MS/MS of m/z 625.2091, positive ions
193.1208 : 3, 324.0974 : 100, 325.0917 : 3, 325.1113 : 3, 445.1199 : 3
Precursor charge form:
[2M+Na]+
MolecularFormula:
C12H19N3O4S
What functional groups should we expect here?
carboxylic acid, sulfonamide, piperidine, imidazole
Output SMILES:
CC(C)c1nc(S(=O)(=O)N2CCCC(C(=O)O)C2)c[nH]1
MS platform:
Bruker timsTOF Pro 2
Energy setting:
20 eV
Collision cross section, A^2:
237.0
